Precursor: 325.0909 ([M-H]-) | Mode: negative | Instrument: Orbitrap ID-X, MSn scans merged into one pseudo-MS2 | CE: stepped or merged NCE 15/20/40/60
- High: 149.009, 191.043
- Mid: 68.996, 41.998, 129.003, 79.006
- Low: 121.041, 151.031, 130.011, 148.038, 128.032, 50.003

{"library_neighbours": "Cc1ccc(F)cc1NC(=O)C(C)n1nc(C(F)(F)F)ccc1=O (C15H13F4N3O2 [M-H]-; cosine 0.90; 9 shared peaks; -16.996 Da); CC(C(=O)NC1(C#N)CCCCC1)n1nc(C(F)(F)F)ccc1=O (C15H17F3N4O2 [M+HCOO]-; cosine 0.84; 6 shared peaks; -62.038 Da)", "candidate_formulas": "C9H14ClF3N8 (-0.1 ppm), C19H18O3S (+1.6 ppm), C14H13F3N4O2 (-2.7 ppm), C16H16F2O5 (+4.9 ppm); 35 CHNOPSFCl formulas within 5 ppm", "formula": "C14H13F3N4O2", "diagnostic_ions": "41.998 = cyanate", "rdbe": "9", "smiles": "CC(C(=O)NCc1ccncc1)n1nc(C(F)(F)F)ccc1=O"}
